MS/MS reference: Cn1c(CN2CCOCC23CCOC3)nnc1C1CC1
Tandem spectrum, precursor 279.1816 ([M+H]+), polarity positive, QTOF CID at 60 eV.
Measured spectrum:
Large [30-100%]: 112.0761 / 113.0834
Medium [5-30%]: 82.0658 / 83.0497 / 83.0735 / 98.0605 / 99.0683
Small [0-5%]: 68.0501 / 70.0658 / 81.0340 / 84.0449 / 84.0813 / 86.0606 / 88.0762 / 124.0872 / 156.1026
